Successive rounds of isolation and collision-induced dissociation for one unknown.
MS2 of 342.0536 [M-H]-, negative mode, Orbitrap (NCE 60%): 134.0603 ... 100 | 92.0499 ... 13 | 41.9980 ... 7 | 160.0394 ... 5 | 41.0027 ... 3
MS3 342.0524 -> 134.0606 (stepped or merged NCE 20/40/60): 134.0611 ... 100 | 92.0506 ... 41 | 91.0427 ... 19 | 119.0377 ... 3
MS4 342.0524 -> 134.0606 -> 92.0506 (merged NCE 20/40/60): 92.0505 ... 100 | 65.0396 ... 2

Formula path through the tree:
C18H13ClNO4- -(C10H5ClO3)-> C8H8NO- -(C2H2O)-> C6H6N-
Formula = C18H14ClNO4
Smiles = CC(=O)c1ccc(NC(=O)C2Cc3ccc(Cl)cc3C(=O)O2)cc1
